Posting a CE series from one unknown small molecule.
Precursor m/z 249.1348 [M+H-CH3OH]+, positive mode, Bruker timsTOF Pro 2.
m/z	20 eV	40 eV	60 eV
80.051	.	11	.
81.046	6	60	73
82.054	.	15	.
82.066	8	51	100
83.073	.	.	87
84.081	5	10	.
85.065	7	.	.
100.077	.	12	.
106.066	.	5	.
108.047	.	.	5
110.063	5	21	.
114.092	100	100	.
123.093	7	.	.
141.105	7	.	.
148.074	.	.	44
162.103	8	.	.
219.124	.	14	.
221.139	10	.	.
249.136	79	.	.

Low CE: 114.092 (C6H12NO+) most intense. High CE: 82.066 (C5H8N+) most intense.
Fragments: 148.074 C9H10NO+, 114.092 C6H12NO+, 110.063 C6H8NO+, 100.077 C5H10NO+, 84.081 C5H10N+, 83.073 C5H9N+, 82.066 C5H8N+, 82.054 C4H6N2+
Formula: C13H20N4O3
Smiles: CNC(=O)C1(COC)CCCN1C(=O)Cc1ccn[nH]1
